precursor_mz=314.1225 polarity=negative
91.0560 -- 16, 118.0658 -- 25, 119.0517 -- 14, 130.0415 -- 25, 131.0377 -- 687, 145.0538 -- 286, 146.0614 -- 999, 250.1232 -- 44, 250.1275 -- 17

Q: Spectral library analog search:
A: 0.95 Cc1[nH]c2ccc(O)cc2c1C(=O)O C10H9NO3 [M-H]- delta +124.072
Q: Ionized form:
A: [M-H]-
Q: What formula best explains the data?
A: C18H21NO2S
Q: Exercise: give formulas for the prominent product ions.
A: 250.1232 C17H16NO-, 146.0614 C9H8NO-, 145.0538 C9H7NO-, 131.0377 C8H5NO-
Q: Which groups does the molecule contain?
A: amide; benzene ring
Q: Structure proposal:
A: Cc1ccc(CC(=O)Nc2cccc(CS(C)=O)c2C)cc1
Q: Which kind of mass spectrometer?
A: Bruker timsTOF Pro 2
Q: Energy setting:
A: 60 eV
Q: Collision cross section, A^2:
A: 183.6
